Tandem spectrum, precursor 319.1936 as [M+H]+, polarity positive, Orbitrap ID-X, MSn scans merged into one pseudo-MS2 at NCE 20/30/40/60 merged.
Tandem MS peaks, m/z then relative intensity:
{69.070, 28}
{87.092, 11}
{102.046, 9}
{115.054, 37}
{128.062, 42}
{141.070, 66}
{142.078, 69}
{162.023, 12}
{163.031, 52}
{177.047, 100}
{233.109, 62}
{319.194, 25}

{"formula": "C19H27ClN2", "fragments": "177.047 C11H10Cl+; 142.078 C11H10+; 141.070 C11H9+", "diagnostic_ions": "69.070 = prenyl cation", "smiles": "CC1(C)CCC(CN2CCNCC2)=C(c2ccc(Cl)cc2)C1"}
